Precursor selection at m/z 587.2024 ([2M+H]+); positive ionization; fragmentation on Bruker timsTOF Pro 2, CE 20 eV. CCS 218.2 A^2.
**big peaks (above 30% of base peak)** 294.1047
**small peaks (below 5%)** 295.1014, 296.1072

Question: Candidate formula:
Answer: C14H13F2N3O2
